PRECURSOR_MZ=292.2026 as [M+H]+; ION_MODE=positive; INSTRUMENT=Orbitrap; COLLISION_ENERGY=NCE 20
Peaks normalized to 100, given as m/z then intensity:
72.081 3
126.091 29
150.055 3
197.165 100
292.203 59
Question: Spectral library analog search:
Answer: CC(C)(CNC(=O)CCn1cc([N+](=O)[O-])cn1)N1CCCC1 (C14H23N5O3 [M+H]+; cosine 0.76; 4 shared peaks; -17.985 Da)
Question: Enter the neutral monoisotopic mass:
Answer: 291.1947
Question: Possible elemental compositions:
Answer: C9H25N9S (-0.1 ppm), C13H26FN3O3 (-1.7 ppm), C16H25N3O2 (+2.2 ppm), C15H30ClNO2 (-4.1 ppm); 5 CHNOPSFCl formulas within 5 ppm
Question: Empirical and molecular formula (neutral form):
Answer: C16H25N3O2
Question: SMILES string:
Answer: CC(C)(CNC(=O)CCn1ccccc1=O)N1CCCC1
